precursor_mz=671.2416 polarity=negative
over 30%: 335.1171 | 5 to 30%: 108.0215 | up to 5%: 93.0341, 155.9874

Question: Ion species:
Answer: [2M-H]-
Question: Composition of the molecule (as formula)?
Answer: C15H20N4O3S
Question: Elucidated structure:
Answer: COc1ccccc1S(=O)(=O)N1CCC(c2n[nH]c(C)n2)CC1
Question: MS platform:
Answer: Bruker timsTOF Pro 2
Question: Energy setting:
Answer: stepped 20/40/60 eV
Question: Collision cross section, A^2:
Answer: 239.4
